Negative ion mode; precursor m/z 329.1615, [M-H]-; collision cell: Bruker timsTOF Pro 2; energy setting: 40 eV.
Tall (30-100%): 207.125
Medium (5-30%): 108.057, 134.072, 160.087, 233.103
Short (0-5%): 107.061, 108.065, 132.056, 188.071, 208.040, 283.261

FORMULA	C17H22N4O3
FRAGMENTS	233.103 C11H13N4O2-, 207.125 C10H15N4O-, 160.087 C9H10N3-, 134.072 C7H8N3-, 108.057 C5H6N3-
SMILES	Cc1nccc(NC2COCCC2NC(=O)Cc2occc2C)n1
